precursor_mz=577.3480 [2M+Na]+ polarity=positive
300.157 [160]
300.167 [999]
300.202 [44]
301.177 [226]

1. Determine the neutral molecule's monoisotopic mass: 277.1790
2. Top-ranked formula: C15H23N3O2
3. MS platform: Bruker timsTOF Pro 2
4. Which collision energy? 40 eV
5. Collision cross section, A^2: 253.6
